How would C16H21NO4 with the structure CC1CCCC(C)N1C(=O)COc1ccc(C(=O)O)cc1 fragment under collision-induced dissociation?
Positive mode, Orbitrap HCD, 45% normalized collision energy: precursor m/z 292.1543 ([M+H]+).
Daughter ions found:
55.0541	96
56.0494	46
57.0572	21
69.0697	21
70.0650	54
71.0728	12
84.0807	38
91.0541	17
97.1011	14
98.0963	79
99.0678	20
111.1042	16
112.0756	22
112.1120	68
126.0913	27
126.1277	19
140.1070	100
151.0390	74
161.0234	13
292.1552	14
